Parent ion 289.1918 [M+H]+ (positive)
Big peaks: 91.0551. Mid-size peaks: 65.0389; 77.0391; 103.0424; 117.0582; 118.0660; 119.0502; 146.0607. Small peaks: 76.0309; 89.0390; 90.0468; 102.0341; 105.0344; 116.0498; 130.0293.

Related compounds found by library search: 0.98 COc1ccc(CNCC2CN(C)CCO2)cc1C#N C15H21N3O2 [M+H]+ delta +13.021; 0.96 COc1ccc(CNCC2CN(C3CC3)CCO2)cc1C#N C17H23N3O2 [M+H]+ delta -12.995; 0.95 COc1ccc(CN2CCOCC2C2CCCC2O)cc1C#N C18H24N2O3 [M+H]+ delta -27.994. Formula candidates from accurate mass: C17H24N2O2 (+2.6 ppm), C16H29ClO2 (-3.8 ppm), C12H25ClN6 (+5.6 ppm), C10H21FN8O (+7.9 ppm); 11 CHNOPSFCl formulas within 10 ppm. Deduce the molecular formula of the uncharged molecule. C17H24N2O2. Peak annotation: 146.0607 C9H8NO+, 117.0582 C8H7N+, 103.0424 C7H5N+, 91.0551 C7H7+, 77.0391 C6H5+. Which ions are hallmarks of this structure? 91.0551 = benzyl/tropylium, 77.0391 = phenyl. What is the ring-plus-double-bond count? 7. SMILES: COc1ccc(CNCC2CCOC2C(C)C)cc1C#N. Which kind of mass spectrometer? Bruker timsTOF Pro 2. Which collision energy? 60 eV. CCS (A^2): 175.9.
